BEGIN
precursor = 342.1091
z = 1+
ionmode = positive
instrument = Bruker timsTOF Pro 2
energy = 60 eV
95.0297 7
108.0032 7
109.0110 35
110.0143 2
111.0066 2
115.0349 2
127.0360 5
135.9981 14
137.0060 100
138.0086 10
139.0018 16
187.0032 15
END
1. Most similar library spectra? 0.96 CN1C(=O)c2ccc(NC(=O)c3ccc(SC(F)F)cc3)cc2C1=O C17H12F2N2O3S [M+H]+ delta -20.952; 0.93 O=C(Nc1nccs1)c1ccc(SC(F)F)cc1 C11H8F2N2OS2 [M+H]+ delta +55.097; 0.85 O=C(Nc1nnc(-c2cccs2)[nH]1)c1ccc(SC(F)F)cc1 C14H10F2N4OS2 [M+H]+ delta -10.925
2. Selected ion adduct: [M+H]+
3. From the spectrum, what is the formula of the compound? C15H17F2N3O2S
4. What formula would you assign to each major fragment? 187.0032 C8H5F2OS+; 139.0018 C7H4FS+; 137.0060 C7H5OS+; 109.0110 C6H5S+
5. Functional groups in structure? amide; urea; thioether; benzene ring; piperidine
6. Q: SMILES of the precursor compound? CN1C(=O)NC2CN(C(=O)c3ccc(SC(F)F)cc3)CCC21
7. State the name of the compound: (3aR,7aS)-5-{4-[(difluoromethyl)sulfanyl]benzoyl}-1-methyl-octahydro-1H-imidazo[4,5-c]pyridin-2-one
